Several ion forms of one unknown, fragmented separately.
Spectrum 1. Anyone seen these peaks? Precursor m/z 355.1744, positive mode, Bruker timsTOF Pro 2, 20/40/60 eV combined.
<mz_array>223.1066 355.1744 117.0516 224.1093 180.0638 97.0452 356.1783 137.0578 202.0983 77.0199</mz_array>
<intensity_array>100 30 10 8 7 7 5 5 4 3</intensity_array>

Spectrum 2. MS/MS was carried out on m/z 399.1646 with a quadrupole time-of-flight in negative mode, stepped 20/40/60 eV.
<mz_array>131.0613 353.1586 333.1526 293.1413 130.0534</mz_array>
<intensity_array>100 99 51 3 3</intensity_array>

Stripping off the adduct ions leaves 354.1671 from 355.1744 as [M+H]+, 354.1664 from 399.1646 as [M+HCOO]-.
1. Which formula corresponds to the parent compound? C17H21F3N4O
2. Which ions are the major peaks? from the [M+HCOO]- precursor, 353.1586 C17H20F3N4O-, 333.1526 C17H19F2N4O-, 293.1413 C17H17N4O-, 131.0613 C8H7N2-
3. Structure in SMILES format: Cc1nc2ccccc2n1CCNC(=O)N1CCCC(C(F)(F)F)C1
4. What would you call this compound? N-[2-(2-methyl-1H-1,3-benzodiazol-1-yl)ethyl]-3-(trifluoromethyl)piperidine-1-carboxamide
